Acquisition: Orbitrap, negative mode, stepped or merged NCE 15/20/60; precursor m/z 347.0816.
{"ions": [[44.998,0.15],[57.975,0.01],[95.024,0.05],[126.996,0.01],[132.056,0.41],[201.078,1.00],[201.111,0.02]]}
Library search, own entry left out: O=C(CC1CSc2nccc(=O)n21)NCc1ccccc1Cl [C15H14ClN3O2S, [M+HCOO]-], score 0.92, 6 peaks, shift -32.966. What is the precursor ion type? [M+HCOO]-. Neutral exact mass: 302.0837. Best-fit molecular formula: C14H14N4O2S. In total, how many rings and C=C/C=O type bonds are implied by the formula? 10. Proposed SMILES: N(Cc1cccnc1)C(=O)CC1CSc2nccc(=O)n21.
